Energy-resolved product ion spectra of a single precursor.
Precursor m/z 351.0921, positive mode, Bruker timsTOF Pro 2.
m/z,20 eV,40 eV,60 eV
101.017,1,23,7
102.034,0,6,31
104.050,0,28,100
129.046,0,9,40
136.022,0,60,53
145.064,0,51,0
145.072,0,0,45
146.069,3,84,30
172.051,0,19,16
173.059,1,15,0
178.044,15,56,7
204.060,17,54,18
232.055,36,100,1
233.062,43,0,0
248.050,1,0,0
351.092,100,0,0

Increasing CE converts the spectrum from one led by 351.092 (C18H15N4O2S+) to one led by 104.050 (C7H6N+).
Adduct	[M+H]+
Fragments	232.055 C11H10N3OS+; 204.060 C10H10N3S+; 178.044 C8H8N3S+; 129.046 C8H5N2+; 104.050 C7H6N+; 102.034 C7H4N+
Formula	C18H14N4O2S
Smiles	CC(Oc1ccc(C#N)cc1)C(=O)Nc1nc(-c2ccccc2)ns1
